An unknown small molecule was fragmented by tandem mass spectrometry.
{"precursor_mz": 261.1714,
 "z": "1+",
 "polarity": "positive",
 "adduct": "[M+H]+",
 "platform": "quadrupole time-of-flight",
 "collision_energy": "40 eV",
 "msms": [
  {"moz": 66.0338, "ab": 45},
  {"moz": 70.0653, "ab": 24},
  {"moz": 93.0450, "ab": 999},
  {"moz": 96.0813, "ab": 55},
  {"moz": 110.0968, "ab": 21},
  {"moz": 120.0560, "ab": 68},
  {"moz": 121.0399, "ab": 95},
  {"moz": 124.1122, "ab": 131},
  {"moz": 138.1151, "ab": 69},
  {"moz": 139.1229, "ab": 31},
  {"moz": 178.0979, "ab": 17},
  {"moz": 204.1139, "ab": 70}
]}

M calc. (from [M+H]+): 261.1714 - 1.0073 = 260.1641 Da
Q: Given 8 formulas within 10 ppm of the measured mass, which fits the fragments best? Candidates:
C14H20N4O +1.6 ppm, 100%
C11H21FN4O2 -2.8 ppm, 23%
C12H25N2O2P -4.8 ppm, 27%
C7H17FN10 +7.5 ppm, 75%
A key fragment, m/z 124.1122, matches C8H14N+ derived from C14H20N4O and has no counterpart in C7H17FN10.
C14H20N4O (+1.6 ppm, RDBE 7) gives the best fit to the product ions.
Main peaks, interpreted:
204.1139 C11H14N3O+, loss of C3H7N
138.1151 C8H14N2+, loss of C6H7N2O
124.1122 C8H14N+, loss of C6H7N3O
121.0399 C6H5N2O+, loss of C8H16N2
120.0560 C6H6N3+, loss of C8H15NO
96.0813 C6H10N+, loss of C8H11N3O
93.0450 C5H5N2+, loss of C9H16N2O
Structural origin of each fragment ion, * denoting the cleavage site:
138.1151 *N1CC2CCCN2CC1C
124.1122 *CC1CCCN1CC(*)C
121.0399 *C(=O)c1cccc(N)n1
96.0813 *CC1CCCN1C*
Taken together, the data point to 6-{3-methyl-octahydropyrrolo[1,2-a]pyrazine-2-carbonyl}pyridin-2-amine (C14H20N4O; C1CCC2CN(C(=O)c3cccc(N)n3)C(C)CN12).
Caveat: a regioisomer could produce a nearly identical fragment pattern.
